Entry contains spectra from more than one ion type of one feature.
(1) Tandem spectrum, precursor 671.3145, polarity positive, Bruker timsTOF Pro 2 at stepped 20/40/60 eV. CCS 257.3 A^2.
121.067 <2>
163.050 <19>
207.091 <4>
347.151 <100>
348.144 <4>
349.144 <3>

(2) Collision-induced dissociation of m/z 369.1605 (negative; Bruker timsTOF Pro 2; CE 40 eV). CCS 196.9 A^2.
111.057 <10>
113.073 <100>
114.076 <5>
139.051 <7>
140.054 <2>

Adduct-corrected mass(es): 324.1626 from 671.3145 as [2M+Na]+, 324.1623 from 369.1605 as [M+HCOO]-.
Formula	C15H24N4O2S
Fragments	from the [2M+Na]+ precursor, 347.151 C15H24N4NaO2S+
Smiles	CC(NC(=O)NCC(=O)NC1CC1)c1nc(C(C)(C)C)cs1
Name	2-({[1-(4-tert-butyl-1,3-thiazol-2-yl)ethyl]carbamoyl}amino)-N-cyclopropylacetamide
